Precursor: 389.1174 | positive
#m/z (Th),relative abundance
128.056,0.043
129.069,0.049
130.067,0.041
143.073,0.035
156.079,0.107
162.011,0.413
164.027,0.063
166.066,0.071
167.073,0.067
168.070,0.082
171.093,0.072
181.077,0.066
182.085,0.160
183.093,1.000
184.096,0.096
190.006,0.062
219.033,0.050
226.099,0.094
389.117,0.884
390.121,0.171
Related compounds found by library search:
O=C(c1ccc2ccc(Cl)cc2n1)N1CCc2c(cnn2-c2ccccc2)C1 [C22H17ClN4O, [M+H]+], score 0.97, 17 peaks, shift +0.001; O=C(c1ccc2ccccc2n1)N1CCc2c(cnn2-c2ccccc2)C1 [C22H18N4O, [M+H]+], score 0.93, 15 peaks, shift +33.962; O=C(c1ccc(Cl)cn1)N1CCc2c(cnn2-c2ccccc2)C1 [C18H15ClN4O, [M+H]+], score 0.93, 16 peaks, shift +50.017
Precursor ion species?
[M+H]+
Candidate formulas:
C22H17ClN4O (+2.7 ppm), C11H25ClN6O3S2 (-4.3 ppm), C10H19F3N8OS2 (+6.7 ppm), C14H24ClF2N2O4P (-7.5 ppm), C22H22ClFOS (+9.6 ppm); 162 CHNOPSFCl formulas within 10 ppm
State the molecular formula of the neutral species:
C22H17ClN4O
Fragment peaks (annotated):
190.006 C10H5ClNO+, 183.093 C12H11N2+, 182.085 C12H10N2+, 167.073 C12H9N+, 166.066 C12H8N+, 164.027 C9H7ClN+, 162.011 C9H5ClN+, 156.079 C11H10N+
Please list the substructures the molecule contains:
amide; benzene ring; pyridine; pyrazole; aryl chloride
Assigned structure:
O=C(c1nc2ccccc2cc1Cl)N1CCc2c(cnn2-c2ccccc2)C1
Which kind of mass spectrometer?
Bruker timsTOF Pro 2
Which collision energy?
stepped 20/40/60 eV
CCS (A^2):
195.6
